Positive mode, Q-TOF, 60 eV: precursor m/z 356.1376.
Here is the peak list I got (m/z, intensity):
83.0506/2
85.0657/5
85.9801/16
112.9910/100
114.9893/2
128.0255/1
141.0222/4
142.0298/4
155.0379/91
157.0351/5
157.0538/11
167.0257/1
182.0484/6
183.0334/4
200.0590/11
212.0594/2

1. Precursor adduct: [M+H]+
2. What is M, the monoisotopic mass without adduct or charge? 355.1299
3. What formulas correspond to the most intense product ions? 157.0538 C7H10ClN2+, 155.0379 C7H8ClN2+, 112.9910 C4H2ClN2+
4. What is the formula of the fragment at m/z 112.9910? C4H2ClN2+
5. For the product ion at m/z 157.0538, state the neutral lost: C9H13NO4
6. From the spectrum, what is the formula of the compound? C16H22ClN3O4
7. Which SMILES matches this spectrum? CC(C)c1ncc(Cl)c(C(=O)N(CCC(=O)O)C2CCOCC2)n1
8. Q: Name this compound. 3-{1-[5-chloro-2-(propan-2-yl)pyrimidin-4-yl]-N-(oxan-4-yl)formamido}propanoic acid
